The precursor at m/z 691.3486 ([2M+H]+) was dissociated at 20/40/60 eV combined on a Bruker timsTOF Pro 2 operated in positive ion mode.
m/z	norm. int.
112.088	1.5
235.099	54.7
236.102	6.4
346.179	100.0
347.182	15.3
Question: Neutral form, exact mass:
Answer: 345.1702
Question: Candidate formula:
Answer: C19H19N7
Question: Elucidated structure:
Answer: CCn1cnnc1CCNc1cc(C)c(C#N)c2nc3ccccc3n12
